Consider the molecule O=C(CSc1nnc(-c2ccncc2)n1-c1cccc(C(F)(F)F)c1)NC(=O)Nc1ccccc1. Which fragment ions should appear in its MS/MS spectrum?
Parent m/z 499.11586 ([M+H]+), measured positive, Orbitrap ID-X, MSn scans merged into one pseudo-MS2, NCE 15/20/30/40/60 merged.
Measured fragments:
• 51.02288: 37
• 65.03848: 5
• 77.03847: 9 (C6H5+)
• 78.03370: 26 (C5H4N+)
• 92.04937: 8 (C6H6N+)
• 104.04937: 14 (C7H6N+)
• 105.04463: 100 (C6H5N2+)
• 106.02865: 35
• 119.06029: 22 (C7H7N2+)
• 132.05558: 39
• 177.06586: 19 (C9H9N2O2+)
• 321.04197: 7 (C14H8F3N4S+)
• 363.05181: 18 (C16H10F3N4OS+)
• 380.07837: 31 (C16H13F3N5OS+)
• 406.05762: 88 (C17H11F3N5O2S+)
• 499.11494: 8 (C23H18F3N6O2S+)
